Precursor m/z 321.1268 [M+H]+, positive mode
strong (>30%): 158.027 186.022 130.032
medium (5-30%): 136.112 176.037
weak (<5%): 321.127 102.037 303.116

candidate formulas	C16H20N2O3S (+0.2 ppm), C19H16F4 (+2.2 ppm), C16H18ClFN4 (-2.7 ppm), C13H18F2N2O5 (+3.6 ppm), C9H23ClFN4O3P (+4.7 ppm); 29 CHNOPSFCl formulas within 5 ppm
formula	C16H20N2O3S
fragments	186.022 C7H8NO3S+; 158.027 C6H8NO2S+; 130.032 C5H8NOS+
smiles	Cc1cc(C)c(NC(=O)CN2C(=O)CSC(C)C2=O)c(C)c1
instrument	Orbitrap ID-X
collision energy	NCE 20
